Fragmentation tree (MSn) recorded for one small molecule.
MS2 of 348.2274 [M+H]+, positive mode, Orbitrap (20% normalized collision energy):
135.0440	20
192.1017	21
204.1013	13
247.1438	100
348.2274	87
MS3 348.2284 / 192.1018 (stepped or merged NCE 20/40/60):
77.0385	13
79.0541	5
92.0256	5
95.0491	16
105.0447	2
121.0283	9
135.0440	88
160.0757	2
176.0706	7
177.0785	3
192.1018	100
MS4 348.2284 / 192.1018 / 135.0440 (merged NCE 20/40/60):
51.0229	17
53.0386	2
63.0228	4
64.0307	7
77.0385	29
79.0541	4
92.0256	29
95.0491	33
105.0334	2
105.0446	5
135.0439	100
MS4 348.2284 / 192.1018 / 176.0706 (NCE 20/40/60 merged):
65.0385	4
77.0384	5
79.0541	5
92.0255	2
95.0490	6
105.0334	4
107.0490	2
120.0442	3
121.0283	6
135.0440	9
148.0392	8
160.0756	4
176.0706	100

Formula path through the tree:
C19H30N3O3+, minus C8H16N2O gives C11H14NO2+, minus C3H7N gives C8H7O2+
C19H30N3O3+, minus C8H16N2O gives C11H14NO2+, minus CH4 gives C10H10NO2+
Which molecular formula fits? C19H29N3O3. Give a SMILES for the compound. CCN(CC)C(=O)CN1CCCN(C(=O)c2ccccc2OC)CC1.
